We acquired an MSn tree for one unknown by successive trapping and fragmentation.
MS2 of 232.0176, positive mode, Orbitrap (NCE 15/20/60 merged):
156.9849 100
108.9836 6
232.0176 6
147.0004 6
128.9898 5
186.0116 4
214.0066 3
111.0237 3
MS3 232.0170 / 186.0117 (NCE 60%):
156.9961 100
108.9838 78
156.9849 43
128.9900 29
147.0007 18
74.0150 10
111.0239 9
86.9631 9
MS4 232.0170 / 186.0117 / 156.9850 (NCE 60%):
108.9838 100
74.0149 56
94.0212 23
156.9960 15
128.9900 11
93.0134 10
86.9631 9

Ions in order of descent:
C9H8ClFNO3+, minus CH2O2 gives C8H6ClFNO+, minus CH3N gives C7H3ClFO+
ADDUCT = [M+H]+
FORMULA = C9H7ClFNO3
NAME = 2-[(2-chloro-6-fluorophenyl)formamido]acetic acid
SMILES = c1ccc(Cl)c(C(=O)NCC(=O)O)c1F
